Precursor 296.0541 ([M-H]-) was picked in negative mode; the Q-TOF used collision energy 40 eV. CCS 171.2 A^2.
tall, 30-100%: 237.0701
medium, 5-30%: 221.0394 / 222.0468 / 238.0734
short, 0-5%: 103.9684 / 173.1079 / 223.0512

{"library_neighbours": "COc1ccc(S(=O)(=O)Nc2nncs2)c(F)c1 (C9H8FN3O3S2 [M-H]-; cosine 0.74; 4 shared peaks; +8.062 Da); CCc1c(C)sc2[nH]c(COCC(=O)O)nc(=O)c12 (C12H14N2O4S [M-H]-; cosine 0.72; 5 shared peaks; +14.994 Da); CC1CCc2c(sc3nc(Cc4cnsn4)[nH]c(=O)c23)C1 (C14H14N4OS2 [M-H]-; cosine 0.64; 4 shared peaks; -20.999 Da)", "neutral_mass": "297.0606", "candidate_formulas": "C7H16ClF3N3O2P (-2.4 ppm), C12H15N3O2S2 (+2.7 ppm), C9H13F6NOS (-2.8 ppm), C10H20NO3PS2 (-2.8 ppm), C9H11ClF3N5O (+3.2 ppm); 50 CHNOPSFCl formulas within 10 ppm", "formula": "C12H15N3O2S2", "rdbe": "7", "smiles": "CC(C)(C)c1ccc(S(=O)(=O)Nc2nncs2)cc1"}
